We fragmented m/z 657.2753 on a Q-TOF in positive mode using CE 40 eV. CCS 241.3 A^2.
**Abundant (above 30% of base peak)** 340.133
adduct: [2M+Na]+
formula: C18H20FNO3
precursor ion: C36H40F2N2NaO6+
rdbe: 9
